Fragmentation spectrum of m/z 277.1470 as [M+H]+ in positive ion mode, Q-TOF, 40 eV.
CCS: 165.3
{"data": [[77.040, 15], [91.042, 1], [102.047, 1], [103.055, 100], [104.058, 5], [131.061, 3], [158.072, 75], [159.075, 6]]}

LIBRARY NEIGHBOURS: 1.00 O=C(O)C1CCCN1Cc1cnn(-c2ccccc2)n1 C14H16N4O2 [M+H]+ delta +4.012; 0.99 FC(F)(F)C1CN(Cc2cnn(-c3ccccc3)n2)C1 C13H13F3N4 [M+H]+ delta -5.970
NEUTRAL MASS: 276.1386
CANDIDATE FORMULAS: C13H22ClFN2O (-2.7 ppm), C14H17FN4O (+3.9 ppm), C9H17F5N4 (+8.6 ppm); 16 CHNOPSFCl formulas within 10 ppm
FORMULA: C14H17FN4O
PRECURSOR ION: C14H18FN4O+
FRAGMENTS: 103.055 C5H8FO+
SMILES: OCC1CC(F)CN1Cc1cnn(-c2ccccc2)n1
